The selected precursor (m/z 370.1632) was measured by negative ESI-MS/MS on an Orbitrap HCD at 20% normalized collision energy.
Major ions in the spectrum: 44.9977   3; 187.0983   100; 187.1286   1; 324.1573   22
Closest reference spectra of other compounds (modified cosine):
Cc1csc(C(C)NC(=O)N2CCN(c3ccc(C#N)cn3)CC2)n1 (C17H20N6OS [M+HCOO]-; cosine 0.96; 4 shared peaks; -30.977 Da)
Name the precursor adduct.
[M+HCOO]-
Formulas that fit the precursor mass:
C12H24FN3O6 (+0.3 ppm), C16H19N7O (-0.3 ppm), C16H27N3S2 (+1.1 ppm), C13H25F2N3O2S (+4.4 ppm); 17 CHNOPSFCl formulas within 5 ppm
Best-fit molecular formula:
C16H19N7O
Formula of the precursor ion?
C17H20N7O3-
Losses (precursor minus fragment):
CH2O2 (formic acid from the adduct) to 324.1573
Proposed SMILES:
c1cc(C#N)cnc1N1CCN(C(=O)Nc2cnn(CC)c2)CC1
